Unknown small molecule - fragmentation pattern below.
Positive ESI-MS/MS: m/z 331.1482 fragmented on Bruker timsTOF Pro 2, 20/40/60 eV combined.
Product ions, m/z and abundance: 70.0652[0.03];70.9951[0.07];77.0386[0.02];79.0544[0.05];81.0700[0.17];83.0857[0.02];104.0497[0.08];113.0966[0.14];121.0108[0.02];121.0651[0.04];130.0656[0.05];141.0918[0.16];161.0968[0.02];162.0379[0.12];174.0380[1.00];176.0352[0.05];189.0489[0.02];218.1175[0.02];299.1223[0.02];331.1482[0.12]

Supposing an [M+H]+ ion, M works out to 331.1482 - 1.0073 = 330.1409 Da.
Mass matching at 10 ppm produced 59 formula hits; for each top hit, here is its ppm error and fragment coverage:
C18H22N2O2S +2.2 ppm, 97%
C10H18N8O5 +2.7 ppm, 91%
C8H20F2N8O2S +3.4 ppm, 92%
Given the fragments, C18H22N2O2S is the most plausible formula (+2.2 ppm; RDBE 9).
Annotated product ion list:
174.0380 C10H8NS+, loss of C8H15NO2
162.0379 C9H8NS+, loss of C9H15NO2
141.0918 C8H13O2+, loss of C10H10N2S
113.0966 C7H13O+, loss of C11H10N2OS
81.0700 C6H9+, loss of C12H14N2O2S
ID: C(COC)C1(C(=O)NCc2cnc(-c3ccccc3)s2)CCC1  FORMULA: C18H22N2O2S
